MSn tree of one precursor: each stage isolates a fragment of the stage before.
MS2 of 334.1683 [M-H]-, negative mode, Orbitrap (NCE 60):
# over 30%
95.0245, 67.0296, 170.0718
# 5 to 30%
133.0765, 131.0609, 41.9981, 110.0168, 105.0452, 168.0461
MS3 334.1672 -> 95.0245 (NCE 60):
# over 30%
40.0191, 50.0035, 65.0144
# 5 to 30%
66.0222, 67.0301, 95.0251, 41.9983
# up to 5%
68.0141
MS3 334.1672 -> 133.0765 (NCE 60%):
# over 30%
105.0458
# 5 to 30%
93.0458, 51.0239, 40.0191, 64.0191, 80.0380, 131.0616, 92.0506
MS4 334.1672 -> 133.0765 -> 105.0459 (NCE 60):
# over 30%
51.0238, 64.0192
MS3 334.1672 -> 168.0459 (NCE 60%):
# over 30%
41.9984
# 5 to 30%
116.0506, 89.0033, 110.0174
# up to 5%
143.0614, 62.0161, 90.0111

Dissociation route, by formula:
C19H20N5O- -(C15H17N3)-> C4H3N2O-
C19H20N5O- -(C11H11N3O)-> C8H9N2- -(C2H4)-> C6H5N2-
Question: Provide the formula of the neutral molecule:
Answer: C19H21N5O
Question: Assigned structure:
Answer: n1cc(N2CCC(C(O)c3ncc[nH]3)CC2)ncc1-c1ccccc1
